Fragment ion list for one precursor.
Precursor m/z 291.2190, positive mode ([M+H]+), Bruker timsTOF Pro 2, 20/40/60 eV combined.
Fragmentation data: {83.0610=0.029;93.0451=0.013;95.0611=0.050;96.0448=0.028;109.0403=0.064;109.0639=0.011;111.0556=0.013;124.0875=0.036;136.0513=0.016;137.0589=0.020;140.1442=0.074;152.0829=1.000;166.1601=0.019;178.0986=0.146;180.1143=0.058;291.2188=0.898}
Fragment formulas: 178.0986 C9H12N3O+, 152.0829 C7H10N3O+, 140.1442 C9H18N+. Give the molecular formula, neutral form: C16H26N4O. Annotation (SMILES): COc1ccnc(N2CCN(CCC3CCCC3)CC2)n1.
